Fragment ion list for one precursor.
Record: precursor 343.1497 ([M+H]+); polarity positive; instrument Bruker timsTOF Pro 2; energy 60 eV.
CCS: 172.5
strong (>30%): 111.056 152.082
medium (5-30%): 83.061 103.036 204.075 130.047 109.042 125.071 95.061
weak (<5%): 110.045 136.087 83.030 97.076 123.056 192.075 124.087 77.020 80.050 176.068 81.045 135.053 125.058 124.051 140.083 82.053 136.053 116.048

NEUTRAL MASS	342.1416
PRECURSOR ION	C14H18F3N6O+
FORMULA	C14H17F3N6O
GROUPS	trifluoromethyl
SMILES	c12nnc(CN(C)c3nccn(C)c3=O)n1CC(C(F)(F)F)CC2
